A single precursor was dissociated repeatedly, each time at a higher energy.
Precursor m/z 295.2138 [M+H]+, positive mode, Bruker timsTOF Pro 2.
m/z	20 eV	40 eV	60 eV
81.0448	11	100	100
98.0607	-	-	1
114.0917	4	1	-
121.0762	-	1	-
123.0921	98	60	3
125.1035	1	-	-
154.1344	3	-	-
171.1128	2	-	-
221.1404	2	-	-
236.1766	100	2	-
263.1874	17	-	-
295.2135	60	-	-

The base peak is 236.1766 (C13H22N3O+) when the collision energy is low and 81.0448 (C4H5N2+) when it is high.
Question: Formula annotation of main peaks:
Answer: 263.1874 C14H23N4O+; 236.1766 C13H22N3O+; 123.0921 C7H11N2+; 81.0448 C4H5N2+
Question: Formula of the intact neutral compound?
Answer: C15H26N4O2
Question: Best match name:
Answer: 2-(methoxymethyl)-N-methyl-1-{[1-(propan-2-yl)-1H-pyrazol-3-yl]methyl}pyrrolidine-2-carboxamide
Question: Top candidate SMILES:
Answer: CNC(=O)C1(COC)CCCN1Cc1ccn(C(C)C)n1
